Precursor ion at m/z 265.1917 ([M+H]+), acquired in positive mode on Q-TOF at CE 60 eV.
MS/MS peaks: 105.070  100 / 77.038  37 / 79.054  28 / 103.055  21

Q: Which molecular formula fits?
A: C15H24N2O2
Q: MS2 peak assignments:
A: 105.070 C8H9+, 103.055 C8H7+, 79.054 C6H7+, 77.038 C6H5+
Q: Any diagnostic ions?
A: 77.038 = phenyl
Q: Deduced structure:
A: Cc1ccccc1CNC(=O)CN(C)C(C)(C)CO
